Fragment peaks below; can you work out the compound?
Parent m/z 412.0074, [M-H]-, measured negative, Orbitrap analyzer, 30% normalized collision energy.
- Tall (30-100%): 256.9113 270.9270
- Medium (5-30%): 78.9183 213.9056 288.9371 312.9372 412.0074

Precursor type [M-H]-; M(neutral) = 412.0074 + 1.0073 = 413.0147 Da.
The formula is C16H17BrClN3O3 (+1.2 ppm, RDBE 9).
Fragment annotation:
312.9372 C11H7BrClN2O2-, loss of C5H9NO
270.9270 C9H5BrClN2O-, loss of C7H11NO2
256.9113 C8H3BrClN2O-, loss of C8H13NO2
78.9183 Br-, loss of C16H16ClN3O3; bromide
Biosynthetic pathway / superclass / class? Alkaloids / Anthranilic acid alkaloids
Reported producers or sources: Hydrangea febrifuga
Compound: Halofuginone. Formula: C16H17BrClN3O3. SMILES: O=C(CC1NCCCC1O)Cn1cnc2cc(Br)c(Cl)cc2c1=O.
